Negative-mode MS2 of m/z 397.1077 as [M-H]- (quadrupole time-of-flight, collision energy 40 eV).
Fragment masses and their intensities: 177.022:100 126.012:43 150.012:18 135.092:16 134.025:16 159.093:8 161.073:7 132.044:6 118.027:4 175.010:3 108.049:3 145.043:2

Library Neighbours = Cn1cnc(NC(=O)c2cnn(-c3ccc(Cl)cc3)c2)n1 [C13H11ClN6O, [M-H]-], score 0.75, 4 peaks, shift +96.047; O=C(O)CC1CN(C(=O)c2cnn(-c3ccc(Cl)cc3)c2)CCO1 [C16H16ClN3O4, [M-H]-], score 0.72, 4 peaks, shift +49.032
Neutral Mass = 398.1146
Candidate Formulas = C20H19ClN4O3 (+1.0 ppm), C14H23FN2O8S (-2.4 ppm), C18H24ClN2O4P (-3.1 ppm), C19H24Cl2N2O3 (-3.6 ppm), C10H25ClFN4O7P (+4.1 ppm); 187 CHNOPSFCl formulas within 10 ppm
Formula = C20H19ClN4O3
Groups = amide, benzene ring, pyrazole, aryl chloride
Name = 1-(3-chlorophenyl)-N-{3-[(ethylcarbamoyl)methoxy]phenyl}-1H-pyrazole-4-carboxamide
Smiles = CCNC(=O)COc1cccc(NC(=O)c2cnn(-c3cccc(Cl)c3)c2)c1
